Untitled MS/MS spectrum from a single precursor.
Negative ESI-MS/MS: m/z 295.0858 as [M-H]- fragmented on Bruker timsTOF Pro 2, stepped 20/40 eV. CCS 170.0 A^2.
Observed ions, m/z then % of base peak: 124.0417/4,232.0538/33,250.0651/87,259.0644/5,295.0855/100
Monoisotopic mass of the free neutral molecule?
296.0928
Looking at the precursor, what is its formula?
C14H16ClN2O3-
Which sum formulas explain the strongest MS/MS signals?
259.0644 C14H12ClN2O-; 250.0651 C13H13ClNO2-; 232.0538 C13H11ClNO-
What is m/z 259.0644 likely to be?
C14H12ClN2O-
Neutral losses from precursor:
H4O2 (two waters) to 259.0644, CH3NO (formamide (or NH3 + CO)) to 250.0651
MolecularFormula:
C14H17ClN2O3
How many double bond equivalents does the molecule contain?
7
Which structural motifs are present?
amide; alcohol; benzene ring; piperidine; aryl chloride
Best-matching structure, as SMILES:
Cc1ccc(C(=O)N2CCCC(O)(C(N)=O)C2)cc1Cl
Q: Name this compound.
1-(3-chloro-4-methylbenzoyl)-3-hydroxypiperidine-3-carboxamide
